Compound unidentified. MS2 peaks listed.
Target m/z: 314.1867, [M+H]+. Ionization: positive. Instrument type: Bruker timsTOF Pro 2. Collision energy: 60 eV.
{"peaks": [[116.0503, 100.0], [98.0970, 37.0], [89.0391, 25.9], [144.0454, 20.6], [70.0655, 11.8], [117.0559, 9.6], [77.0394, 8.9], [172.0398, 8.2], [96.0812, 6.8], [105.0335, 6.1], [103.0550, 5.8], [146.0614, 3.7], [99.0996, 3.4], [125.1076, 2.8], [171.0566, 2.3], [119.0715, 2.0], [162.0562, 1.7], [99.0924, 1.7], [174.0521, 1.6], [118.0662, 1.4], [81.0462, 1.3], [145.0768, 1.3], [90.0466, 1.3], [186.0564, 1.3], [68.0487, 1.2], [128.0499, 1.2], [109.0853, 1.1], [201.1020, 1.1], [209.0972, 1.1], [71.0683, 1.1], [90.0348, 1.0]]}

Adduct [M+H]+ -> M = 314.1867 - 1.0073 = 313.1794 Da
Exam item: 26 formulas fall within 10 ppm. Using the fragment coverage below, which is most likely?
C18H23N3O2 +1.3 ppm, 85%
C11H20FN9O +6.2 ppm, 77%
C16H22F3N3 +9.1 ppm, 74%
C14H19N9 +9.8 ppm, 74%
C18H23N3O2 explains m/z 162.0562 as C9H8NO2+, a fragment for which C11H20FN9O has no subformula.
Assigned: C18H23N3O2; ppm error +1.3; rings + double bonds 9.
Explaining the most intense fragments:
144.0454 C9H6NO+, loss of C9H18N2O
116.0503 C8H6N+, loss of C10H18N2O2
98.0970 C6H12N+, loss of C12H12N2O2
77.0394 C6H5+, loss of C12H19N3O2; phenyl
70.0655 C4H8N+, loss of C14H16N2O2; pyrrolinium (proline/pyrrolidine immonium)
Fragment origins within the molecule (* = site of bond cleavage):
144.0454 *c1coc(-c2ccccc2)n1
98.0970 *C1CCN(CC)C1
77.0394 *c1ccccc1
Matched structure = N-ethyl-N-(1-ethylpyrrolidin-3-yl)-2-phenyl-1,3-oxazole-4-carboxamide, C18H23N3O2, CCN1CCC(N(CC)C(=O)c2coc(-c3ccccc3)n2)C1
